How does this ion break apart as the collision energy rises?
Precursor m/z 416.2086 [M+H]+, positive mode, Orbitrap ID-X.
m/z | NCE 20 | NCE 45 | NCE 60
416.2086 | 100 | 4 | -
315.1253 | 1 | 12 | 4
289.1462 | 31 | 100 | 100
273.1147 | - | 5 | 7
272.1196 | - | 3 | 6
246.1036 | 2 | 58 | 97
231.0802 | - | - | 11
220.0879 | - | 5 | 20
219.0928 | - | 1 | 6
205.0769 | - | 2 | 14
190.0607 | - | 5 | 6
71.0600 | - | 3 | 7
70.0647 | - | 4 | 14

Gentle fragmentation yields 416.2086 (C21H27FN5O3+) as the main ion, while stronger fragmentation makes 289.1462 (C15H18FN4O+) the main ion.
{"fragments": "315.1253 C16H16FN4O2+, 289.1462 C15H18FN4O+, 246.1036 C13H13FN3O+, 220.0879 C11H11FN3O+, 205.0769 C11H10FN2O+, 70.0647 C4H8N+", "formula": "C21H26FN5O3", "smiles": "COc1ccc(-c2ncnc(N3CCN(C(=O)NC4CCOCC4)CC3)c2F)cc1"}
